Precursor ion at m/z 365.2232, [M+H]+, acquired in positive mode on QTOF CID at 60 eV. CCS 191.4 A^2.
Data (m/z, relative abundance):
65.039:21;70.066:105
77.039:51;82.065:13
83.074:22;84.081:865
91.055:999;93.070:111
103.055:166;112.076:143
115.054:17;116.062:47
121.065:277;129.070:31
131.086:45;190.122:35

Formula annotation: C23H28N2O2. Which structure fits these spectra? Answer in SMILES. O=C(COc1ccccc1CNCC1(c2ccccc2)CC1)N1CCCC1. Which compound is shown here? 2-[2-({[(1-phenylcyclopropyl)methyl]amino}methyl)phenoxy]-1-(pyrrolidin-1-yl)ethan-1-one.
